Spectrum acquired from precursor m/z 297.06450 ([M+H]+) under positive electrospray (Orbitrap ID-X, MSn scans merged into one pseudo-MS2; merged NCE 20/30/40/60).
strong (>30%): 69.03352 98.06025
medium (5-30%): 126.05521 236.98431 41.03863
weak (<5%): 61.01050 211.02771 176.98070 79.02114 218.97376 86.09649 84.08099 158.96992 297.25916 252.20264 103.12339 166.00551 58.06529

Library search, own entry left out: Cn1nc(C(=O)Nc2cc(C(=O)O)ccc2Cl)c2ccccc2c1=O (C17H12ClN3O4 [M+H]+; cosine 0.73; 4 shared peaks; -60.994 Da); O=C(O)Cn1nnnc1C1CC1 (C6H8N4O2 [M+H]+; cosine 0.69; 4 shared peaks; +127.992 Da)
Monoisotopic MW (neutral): 296.0564
Composition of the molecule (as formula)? C13H13ClN2O4
Annotate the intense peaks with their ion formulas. 126.05521 C6H8NO2+, 98.06025 C5H8NO+, 69.03352 C4H5O+
2D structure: C1CC1C(=O)NCC(=O)Nc1ccc(Cl)c(C(=O)O)c1
